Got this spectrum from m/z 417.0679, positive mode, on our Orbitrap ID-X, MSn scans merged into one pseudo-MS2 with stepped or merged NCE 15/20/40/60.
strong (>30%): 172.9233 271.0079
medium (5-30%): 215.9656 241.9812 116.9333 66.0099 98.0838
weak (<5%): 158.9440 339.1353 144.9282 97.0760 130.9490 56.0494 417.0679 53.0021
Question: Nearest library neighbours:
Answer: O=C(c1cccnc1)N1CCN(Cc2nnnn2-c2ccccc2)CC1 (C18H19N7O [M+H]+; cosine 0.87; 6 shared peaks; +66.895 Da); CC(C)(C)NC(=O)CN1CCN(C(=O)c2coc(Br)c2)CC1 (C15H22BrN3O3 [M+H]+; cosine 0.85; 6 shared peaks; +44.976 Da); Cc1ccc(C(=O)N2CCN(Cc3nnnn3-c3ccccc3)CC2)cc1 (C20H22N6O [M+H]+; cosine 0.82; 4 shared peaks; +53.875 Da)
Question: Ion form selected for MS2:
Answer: [M+H]+
Question: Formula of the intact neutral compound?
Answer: C17H17BrN6O2
Question: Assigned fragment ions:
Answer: 271.0079 C10H12BrN2O2+, 241.9812 C9H9BrNO2+, 215.9656 C7H7BrNO2+, 172.9233 C5H2BrO2+, 116.9333 C3H2Br+, 98.0838 C5H10N2+, 66.0099 C4H2O+
Question: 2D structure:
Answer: C1CN(C(=O)c2ccc(Br)o2)CCN1Cc1nnnn1-c1ccccc1
